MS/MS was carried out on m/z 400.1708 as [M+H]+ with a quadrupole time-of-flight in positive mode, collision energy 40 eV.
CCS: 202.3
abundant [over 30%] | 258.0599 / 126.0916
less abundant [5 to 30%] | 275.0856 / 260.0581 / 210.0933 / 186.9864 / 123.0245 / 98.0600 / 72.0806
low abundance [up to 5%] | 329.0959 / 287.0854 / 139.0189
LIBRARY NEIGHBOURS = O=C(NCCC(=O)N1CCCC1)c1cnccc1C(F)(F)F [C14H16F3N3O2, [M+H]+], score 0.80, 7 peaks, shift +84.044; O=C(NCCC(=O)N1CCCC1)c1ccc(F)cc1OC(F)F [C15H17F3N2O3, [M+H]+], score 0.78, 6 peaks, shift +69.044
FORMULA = C18H26FN3O4S
PRECURSOR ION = C18H27FN3O4S+
FRAGMENTS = 275.0856 C11H16FN2O3S+; 258.0599 C11H13FNO3S+; 186.9864 C7H4FO3S+; 126.0916 C7H12NO+; 123.0245 C7H4FO+; 98.0600 C5H8NO+; 72.0806 C4H10N+
GROUPS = amide, sulfonamide, benzene ring, pyrrolidine, aryl fluoride
SMILES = CCN(CC)S(=O)(=O)c1ccc(F)c(C(=O)NCCC(=O)N2CCCC2)c1
